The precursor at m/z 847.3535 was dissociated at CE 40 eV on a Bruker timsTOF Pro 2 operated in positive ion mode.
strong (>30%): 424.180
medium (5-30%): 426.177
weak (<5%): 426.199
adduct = [2M+H]+
formula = C22H25N5O2S
